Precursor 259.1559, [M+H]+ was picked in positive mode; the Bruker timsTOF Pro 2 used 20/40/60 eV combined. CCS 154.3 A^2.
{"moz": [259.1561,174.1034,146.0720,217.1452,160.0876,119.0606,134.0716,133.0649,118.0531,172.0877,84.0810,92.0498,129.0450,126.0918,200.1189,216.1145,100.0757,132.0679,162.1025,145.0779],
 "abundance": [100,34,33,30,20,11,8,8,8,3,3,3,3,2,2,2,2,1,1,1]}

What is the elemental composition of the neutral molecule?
C14H18N4O
Proposed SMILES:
c1(N2CCCN(C(C)=O)CC2)nc2ccccc2[nH]1
